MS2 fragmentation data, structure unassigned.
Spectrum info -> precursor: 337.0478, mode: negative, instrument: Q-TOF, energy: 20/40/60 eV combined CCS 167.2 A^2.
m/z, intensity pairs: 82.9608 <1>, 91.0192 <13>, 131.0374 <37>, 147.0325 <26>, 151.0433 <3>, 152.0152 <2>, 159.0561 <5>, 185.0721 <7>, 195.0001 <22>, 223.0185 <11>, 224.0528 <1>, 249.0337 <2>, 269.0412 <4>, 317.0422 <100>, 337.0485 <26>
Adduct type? [M-H]-. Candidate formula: C12H13F3N2O4S. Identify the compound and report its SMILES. CC(=O)Nc1ccc(S(=O)(=O)N2CC(OC(F)F)C2)cc1F.
